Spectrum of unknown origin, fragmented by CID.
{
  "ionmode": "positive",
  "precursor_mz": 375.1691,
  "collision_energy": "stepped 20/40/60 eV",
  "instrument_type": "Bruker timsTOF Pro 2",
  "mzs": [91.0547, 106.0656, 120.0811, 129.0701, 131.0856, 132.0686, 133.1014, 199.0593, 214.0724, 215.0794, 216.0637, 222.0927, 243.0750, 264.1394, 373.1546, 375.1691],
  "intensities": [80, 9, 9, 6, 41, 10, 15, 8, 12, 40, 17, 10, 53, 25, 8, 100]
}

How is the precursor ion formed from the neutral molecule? [M+H]+
What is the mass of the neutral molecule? 374.1606
Formula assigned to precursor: C21H22F3N2O+
Fragment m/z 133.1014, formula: C10H13+
Formula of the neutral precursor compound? C21H21F3N2O
Write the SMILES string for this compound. c12c(cccc1NC(=O)C(c1ccccc1)C1CC1)CN(CC(F)(F)F)C2
